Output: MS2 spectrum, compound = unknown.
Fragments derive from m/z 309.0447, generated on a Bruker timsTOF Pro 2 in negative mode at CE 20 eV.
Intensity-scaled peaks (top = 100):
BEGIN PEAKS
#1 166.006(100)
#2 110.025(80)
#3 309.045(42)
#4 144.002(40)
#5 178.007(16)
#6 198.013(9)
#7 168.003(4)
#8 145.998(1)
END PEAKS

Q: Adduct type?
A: [M-H]-
Q: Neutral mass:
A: 310.0520
Q: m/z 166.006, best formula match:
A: C8H5ClNO-
Q: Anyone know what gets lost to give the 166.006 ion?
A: C6H6FNO2
Q: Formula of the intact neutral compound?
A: C14H12ClFN2O3
Q: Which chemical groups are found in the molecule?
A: amide; benzene ring; furan; aryl fluoride; aryl chloride
Q: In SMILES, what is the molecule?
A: O=C(CCNC(=O)c1ccco1)Nc1ccc(Cl)cc1F
